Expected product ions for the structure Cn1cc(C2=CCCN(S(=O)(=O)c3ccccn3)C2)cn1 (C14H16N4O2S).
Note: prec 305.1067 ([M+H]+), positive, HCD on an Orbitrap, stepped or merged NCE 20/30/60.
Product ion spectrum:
- low abundance (up to 5%): 80.0492 [C5H6N+]; 83.0601 [C4H7N2+]; 94.0648; 106.0649 [C7H8N+]; 107.0602 [C6H7N2+]; 119.0602 [C7H7N2+]; 120.0554; 121.0758 [C7H9N2+]; 134.0837 [C8H10N2+]; 212.1185
- less abundant (5 to 30%): 95.0602; 96.0441; 133.0759 [C8H9N2+]; 134.0711 [C7H8N3+]; 135.0915 [C8H11N2+]; 148.0868 [C8H10N3+]; 162.1026 [C9H12N3+]; 241.1451; 305.1070 [C14H17N4O2S+]
- abundant (over 30%): 163.1104 [C9H13N3+]
